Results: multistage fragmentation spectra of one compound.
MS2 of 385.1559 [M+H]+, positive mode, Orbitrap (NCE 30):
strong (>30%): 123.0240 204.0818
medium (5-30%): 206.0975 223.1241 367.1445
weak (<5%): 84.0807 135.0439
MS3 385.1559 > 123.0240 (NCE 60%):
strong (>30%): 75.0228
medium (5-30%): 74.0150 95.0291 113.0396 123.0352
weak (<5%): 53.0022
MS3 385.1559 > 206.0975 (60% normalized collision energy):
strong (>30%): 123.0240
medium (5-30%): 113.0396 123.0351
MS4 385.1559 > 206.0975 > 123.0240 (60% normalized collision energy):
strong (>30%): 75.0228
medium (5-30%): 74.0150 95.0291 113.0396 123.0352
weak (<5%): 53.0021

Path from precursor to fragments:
C21H22FN2O4+ -(C14H18N2O3)-> C7H4FO+
C21H22FN2O4+ -(C9H9NO3)-> C12H13FNO+ -(C5H9N)-> C7H4FO+
FORMULA: C21H21FN2O4
SMILES: O=C(Cc1cccc(C(=O)O)c1)NC1CCN(C(=O)c2ccccc2F)CC1
